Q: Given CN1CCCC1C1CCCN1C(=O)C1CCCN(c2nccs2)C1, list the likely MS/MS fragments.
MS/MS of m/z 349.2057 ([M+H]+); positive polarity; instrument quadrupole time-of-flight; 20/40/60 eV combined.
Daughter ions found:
+++ [>30%]: m/z 195.059 / 349.206
++ [5-30%]: m/z 102.001 / 124.113 / 139.033 / 155.155 / 167.064 / 177.049 / 306.164
+ [<5%]: m/z 79.054 / 84.081 / 94.065 / 113.017 / 138.128 / 206.154
Collision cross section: 178.9
